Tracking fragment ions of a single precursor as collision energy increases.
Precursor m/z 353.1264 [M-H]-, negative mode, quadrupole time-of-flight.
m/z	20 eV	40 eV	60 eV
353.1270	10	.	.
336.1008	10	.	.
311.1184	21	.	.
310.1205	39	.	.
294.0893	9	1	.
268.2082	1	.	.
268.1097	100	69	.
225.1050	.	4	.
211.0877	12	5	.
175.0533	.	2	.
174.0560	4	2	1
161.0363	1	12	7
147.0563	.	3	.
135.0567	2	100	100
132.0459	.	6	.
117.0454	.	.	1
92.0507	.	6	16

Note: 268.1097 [C15H14N3O2-] is the top peak at low CE, replaced by 135.0567 [C7H7N2O-] once the energy is high.
formula: C18H18N4O4
smiles: CC(=O)N(CC(=O)Nc1cccc(C(=O)NC(N)=O)c1)c1ccccc1
